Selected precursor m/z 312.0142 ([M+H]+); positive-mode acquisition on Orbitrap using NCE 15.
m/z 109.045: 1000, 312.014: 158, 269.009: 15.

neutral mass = 311.0070
formula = C12H11BrFN3O
precursor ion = C12H12BrFN3O+
smiles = Cn1cc(Br)c(C(=O)NCc2ccc(F)cc2)n1
